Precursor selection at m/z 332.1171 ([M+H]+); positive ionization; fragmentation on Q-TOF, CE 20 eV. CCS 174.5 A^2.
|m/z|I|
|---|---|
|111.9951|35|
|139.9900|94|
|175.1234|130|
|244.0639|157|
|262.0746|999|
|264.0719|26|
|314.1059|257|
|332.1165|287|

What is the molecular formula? C17H18ClN3O2. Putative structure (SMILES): CCCC(=O)Nc1cccc(NC(=O)c2ccc(Cl)cn2)c1C.
